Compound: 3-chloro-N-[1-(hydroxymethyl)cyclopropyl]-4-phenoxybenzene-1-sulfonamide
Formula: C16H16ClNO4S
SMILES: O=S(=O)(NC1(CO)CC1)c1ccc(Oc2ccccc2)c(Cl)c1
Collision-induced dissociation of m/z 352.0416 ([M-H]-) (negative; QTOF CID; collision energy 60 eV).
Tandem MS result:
(93.0353;11.2)
(117.0349;12.3)
(121.0300;2.4)
(126.9961;100.0)
(141.9835;3.1)
(167.0501;5.1)
(167.0588;2.1)
(203.0266;33.7)
(204.0346;3.0)
